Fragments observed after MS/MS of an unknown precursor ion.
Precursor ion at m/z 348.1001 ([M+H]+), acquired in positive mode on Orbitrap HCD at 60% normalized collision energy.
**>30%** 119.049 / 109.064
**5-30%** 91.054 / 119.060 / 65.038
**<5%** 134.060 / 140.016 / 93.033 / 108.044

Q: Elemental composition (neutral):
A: C16H17N3O4S
Q: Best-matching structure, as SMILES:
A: CC(=O)Nc1ccc(S(=O)(=O)NNC(=O)c2cccc(C)c2)cc1
